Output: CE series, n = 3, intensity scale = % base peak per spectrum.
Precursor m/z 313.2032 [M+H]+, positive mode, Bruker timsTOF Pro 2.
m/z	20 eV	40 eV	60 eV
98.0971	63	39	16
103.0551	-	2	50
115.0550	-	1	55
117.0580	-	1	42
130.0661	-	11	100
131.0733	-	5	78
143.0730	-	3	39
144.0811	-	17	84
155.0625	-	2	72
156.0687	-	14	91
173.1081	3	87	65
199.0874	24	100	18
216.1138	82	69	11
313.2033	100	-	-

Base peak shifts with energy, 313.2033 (C18H25N4O+) first, then 130.0661 (C9H8N+) at the top of the ramp.
Formula	C18H24N4O
Smiles	Cc1ccc(C(=O)NC2(C)CCNCC2)cc1-c1cnn(C)c1
